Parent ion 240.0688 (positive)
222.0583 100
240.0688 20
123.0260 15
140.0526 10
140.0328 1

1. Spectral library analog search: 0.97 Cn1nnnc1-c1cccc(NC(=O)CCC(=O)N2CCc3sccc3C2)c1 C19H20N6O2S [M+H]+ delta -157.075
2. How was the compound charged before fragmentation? [M+H]+
3. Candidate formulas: C11H13NO3S (-0.4 ppm), C9H15F2NS2 (+0.5 ppm), C6H14ClN5OS (+3.2 ppm), C11H11ClFN3 (-4.3 ppm); 7 CHNOPSFCl formulas within 5 ppm
4. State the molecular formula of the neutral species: C11H13NO3S
5. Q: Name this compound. 4-oxo-4-{4H,5H,6H,7H-thieno[3,2-c]pyridin-5-yl}butanoic acid
6. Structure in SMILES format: O=C(O)CCC(=O)N1CCc2sccc2C1
7. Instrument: Orbitrap ID-X
8. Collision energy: NCE 15%
